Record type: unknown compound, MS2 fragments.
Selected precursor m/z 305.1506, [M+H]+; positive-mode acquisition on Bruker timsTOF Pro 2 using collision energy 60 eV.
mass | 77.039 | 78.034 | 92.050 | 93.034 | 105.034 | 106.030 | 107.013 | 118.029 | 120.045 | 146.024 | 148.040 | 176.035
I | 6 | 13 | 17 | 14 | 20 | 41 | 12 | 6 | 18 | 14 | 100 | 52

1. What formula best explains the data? C16H20N2O4
2. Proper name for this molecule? 8-[(2S,4S)-4-(hydroxymethyl)-2-methylpiperidine-1-carbonyl]-3,4-dihydro-2H-1,4-benzoxazin-3-one
3. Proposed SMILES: CC1CC(CO)CCN1C(=O)c1cccc2c1OCC(=O)N2
